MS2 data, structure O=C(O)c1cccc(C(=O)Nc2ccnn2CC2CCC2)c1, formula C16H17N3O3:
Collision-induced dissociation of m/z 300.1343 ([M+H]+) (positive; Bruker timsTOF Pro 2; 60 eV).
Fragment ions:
> 30 %:
121.029 149.025
5–30 %:
65.040 75.024 93.034 103.019 110.035 130.029 141.045 168.057 214.062
≤ 5 %:
77.039 82.040 102.034 114.034 116.050 129.045 131.061 132.045 140.050
Collision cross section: 174.9
